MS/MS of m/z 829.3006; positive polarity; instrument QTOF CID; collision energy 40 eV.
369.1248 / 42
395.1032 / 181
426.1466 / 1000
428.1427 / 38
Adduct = [2M+Na]+
Neutral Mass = 403.1566
Formula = C20H25N3O4S
Rdbe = 10
